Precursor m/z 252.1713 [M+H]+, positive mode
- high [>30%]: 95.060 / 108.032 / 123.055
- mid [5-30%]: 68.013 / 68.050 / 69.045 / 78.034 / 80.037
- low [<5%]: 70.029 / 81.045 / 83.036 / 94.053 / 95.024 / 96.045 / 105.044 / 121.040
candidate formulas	C10H22FN3O3 (-2.0 ppm), C13H21N3O2 (+2.6 ppm), C12H26ClNO2 (-4.7 ppm), C8H22ClN7 (+6.0 ppm); 5 CHNOPSFCl formulas within 10 ppm
formula	C13H21N3O2
rdbe	5
smiles	CCc1c(C(=O)N2CC(O)C2)cnn1CC(C)C
instrument	Bruker timsTOF Pro 2
collision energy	60 eV
ccs	161.8
